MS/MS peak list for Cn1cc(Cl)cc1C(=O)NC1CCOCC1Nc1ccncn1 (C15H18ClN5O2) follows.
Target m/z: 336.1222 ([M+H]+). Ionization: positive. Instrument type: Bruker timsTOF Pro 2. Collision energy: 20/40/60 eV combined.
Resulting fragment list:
336.123;999
318.113;23
221.104;193
178.098;157
160.088;23
150.067;42
148.088;33
142.006;653
122.072;36
114.011;93
108.056;93
96.056;161
95.061;22
87.001;54
83.050;48
78.035;42
Ion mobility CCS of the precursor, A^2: 183.5
